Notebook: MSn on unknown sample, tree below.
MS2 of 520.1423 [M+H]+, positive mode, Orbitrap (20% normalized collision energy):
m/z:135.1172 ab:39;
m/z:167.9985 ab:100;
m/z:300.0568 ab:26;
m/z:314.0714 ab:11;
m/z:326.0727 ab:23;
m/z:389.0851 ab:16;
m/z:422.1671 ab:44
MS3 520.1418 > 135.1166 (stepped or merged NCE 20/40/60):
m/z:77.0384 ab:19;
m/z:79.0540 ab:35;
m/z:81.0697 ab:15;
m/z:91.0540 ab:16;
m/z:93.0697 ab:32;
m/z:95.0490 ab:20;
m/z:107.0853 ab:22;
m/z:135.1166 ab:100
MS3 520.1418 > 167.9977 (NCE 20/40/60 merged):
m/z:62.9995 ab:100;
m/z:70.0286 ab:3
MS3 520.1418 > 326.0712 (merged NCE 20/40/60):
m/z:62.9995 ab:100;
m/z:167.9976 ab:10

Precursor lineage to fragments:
C23H33Cl2NO6P+ -(C13H18Cl2NO6P)-> C10H15+
C23H33Cl2NO6P+ -(C18H25O5P)-> C5H8Cl2NO+
C23H33Cl2NO6P+ -(C7H15O4P)-> C16H18Cl2NO2+
Formula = C23H32Cl2NO6P
Class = Estrane steroids
Name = Estramustine phosphate
Smiles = CC12CCC3c4ccc(OC(=O)N(CCCl)CCCl)cc4CCC3C1CCC2OP(=O)(O)O
